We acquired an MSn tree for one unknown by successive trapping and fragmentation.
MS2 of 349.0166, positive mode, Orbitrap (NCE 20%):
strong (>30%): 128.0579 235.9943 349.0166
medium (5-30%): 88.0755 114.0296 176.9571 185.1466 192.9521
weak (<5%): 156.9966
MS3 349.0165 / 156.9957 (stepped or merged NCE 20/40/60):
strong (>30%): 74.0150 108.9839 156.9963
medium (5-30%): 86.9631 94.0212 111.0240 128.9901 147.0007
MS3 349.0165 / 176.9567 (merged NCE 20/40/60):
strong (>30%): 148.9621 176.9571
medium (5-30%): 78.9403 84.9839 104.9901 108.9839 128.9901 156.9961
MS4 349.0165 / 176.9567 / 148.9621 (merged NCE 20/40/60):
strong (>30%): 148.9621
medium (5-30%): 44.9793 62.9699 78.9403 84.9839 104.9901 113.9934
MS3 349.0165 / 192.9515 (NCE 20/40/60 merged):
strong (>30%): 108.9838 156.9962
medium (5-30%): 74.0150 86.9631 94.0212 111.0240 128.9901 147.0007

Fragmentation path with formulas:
C11H11ClFN4O4S+, minus C5H8N4O3 gives C6H3ClFOS+, minus CO gives C5H3ClFS+
Q: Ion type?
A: [M+H]+
Q: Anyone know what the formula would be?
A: C11H10ClFN4O4S
Q: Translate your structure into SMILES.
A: O=C(O)c1cn(CCNS(=O)(=O)c2ccc(F)c(Cl)c2)nn1
